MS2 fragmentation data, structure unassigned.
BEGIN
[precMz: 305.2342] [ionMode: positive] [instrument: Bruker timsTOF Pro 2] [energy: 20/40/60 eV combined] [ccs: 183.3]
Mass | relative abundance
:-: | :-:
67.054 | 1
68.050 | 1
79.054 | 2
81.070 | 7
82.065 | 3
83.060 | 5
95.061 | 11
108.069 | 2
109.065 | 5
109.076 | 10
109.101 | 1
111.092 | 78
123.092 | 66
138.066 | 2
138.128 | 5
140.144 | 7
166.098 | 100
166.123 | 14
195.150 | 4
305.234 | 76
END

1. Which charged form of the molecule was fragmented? [M+H]+
2. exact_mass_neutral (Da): 304.2263
3. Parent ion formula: C17H29N4O+
4. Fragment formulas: 166.123 C10H16NO+; 166.098 C8H12N3O+; 140.144 C9H18N+; 123.092 C7H11N2+; 111.092 C6H11N2+; 109.076 C6H9N2+; 95.061 C5H7N2+; 81.070 C6H9+
5. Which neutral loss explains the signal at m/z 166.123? C7H13N3
6. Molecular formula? C17H28N4O
7. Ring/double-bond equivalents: 6
8. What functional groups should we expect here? urea, pyrrolidine, pyrazole
9. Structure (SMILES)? CCc1nn(C)cc1CNC(=O)N1CC(C)C2CCCCC21
